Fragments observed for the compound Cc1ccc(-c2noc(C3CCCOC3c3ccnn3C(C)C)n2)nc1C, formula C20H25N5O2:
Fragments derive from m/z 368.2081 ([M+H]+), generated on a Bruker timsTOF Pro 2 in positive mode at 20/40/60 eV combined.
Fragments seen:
# Ion m/z|norm. int.
81.0461|0.055
106.0660|0.116
107.0622|0.046
133.0769|0.158
148.0878|0.278
151.0510|0.028
161.0718|0.056
179.0825|0.054
202.0984|0.031
258.1244|0.050
326.1621|0.394
368.2087|1.000
CCS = 183.5
